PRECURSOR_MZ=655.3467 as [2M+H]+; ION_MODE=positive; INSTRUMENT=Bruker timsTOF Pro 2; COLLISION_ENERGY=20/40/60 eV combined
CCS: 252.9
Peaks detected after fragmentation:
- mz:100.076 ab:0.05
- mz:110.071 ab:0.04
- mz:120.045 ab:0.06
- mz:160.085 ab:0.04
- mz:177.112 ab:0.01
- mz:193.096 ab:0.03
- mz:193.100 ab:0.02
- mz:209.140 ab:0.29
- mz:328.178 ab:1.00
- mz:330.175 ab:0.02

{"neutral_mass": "327.1695", "precursor_ion": "C34H43N10O4+", "fragments": "328.178 C17H22N5O2+, 209.140 C10H17N4O+, 120.045 C7H6NO+, 110.071 C5H8N3+, 100.076 C5H10NO+", "formula": "C17H21N5O2", "rdbe": "10", "groups": "amide, methoxy, pyridine, pyrrolidine", "smiles": "COC1CC(c2nc(C3CC3)n[nH]2)N(C(=O)Cc2cccnc2)C1"}
